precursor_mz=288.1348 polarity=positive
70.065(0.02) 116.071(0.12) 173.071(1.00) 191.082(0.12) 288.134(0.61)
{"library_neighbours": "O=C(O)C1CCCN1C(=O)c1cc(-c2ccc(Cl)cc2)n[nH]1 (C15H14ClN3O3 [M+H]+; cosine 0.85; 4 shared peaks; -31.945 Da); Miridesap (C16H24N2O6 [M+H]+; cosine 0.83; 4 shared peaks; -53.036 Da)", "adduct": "[M+H]+", "formula": "C15H17N3O3", "rdbe": "9", "smiles": "O=C(O)C1CCCN1C(=O)CCc1nc2ccccc2[nH]1", "instrument": "Bruker timsTOF Pro 2", "collision_energy": "20 eV", "ccs": "165.3"}
